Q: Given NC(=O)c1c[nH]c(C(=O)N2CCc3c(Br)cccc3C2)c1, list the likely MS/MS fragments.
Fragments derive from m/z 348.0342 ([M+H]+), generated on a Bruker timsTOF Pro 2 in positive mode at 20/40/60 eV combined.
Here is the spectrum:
data = {66.0334: 5, 84.0814: 3, 92.0127: 6, 94.0287: 36, 116.0621: 34, 120.0086: 75, 130.0651: 5, 132.0570: 5, 132.0810: 9, 133.0891: 7, 137.0350: 100, 159.0691: 37, 212.0081: 64, 237.9861: 22, 305.0264: 7, 307.0247: 10, 348.0331: 44}
